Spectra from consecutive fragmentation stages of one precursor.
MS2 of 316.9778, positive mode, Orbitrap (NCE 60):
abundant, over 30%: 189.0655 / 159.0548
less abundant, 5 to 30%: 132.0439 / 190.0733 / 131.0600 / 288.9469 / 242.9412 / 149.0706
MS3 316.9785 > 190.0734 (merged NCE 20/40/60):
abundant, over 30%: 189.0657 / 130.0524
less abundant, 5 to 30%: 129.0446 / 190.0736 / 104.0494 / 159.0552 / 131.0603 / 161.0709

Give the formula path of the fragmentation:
C10H10IN2O2+ -(I)-> C10H10N2O2+
{"adduct": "[M+H]+", "formula": "C10H9IN2O2", "smiles": "c1cc(C(=O)OC)cc2nn(C)c(I)c12"}
